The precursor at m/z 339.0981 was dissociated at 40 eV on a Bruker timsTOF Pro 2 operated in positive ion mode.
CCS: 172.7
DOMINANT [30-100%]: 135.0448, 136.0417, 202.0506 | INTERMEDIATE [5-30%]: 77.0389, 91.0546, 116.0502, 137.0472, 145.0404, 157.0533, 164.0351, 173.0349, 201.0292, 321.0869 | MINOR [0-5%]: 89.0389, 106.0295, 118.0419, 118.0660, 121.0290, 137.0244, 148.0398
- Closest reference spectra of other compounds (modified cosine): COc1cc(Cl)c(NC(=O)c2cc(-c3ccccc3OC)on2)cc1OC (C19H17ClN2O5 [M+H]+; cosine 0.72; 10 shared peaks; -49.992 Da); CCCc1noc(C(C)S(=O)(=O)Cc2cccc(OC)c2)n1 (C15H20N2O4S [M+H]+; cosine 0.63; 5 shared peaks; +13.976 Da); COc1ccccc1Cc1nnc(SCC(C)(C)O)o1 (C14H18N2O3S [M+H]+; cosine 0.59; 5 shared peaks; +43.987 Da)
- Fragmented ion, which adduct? [M+H]+
- How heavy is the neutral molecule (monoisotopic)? 338.0903
- What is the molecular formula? C18H14N2O5
- Diagnostic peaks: 77.0389 = phenyl
- What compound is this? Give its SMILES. COc1ccccc1-c1cc(C(=O)Nc2ccc3c(c2)OCO3)no1
- Compound: N-(1,3-dioxaindan-5-yl)-5-(2-methoxyphenyl)-1,2-oxazole-3-carboxamide
